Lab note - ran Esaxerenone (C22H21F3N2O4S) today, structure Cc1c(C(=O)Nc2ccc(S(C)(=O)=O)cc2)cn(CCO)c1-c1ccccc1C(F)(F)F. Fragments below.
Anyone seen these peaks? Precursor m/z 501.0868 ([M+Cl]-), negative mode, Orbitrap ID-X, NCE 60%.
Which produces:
(68.995 : 0.73), (122.024 : 0.22), (155.004 : 0.16), (168.081 : 0.19), (170.028 : 1.00), (224.068 : 0.37), (286.110 : 0.31), (365.095 : 0.67)
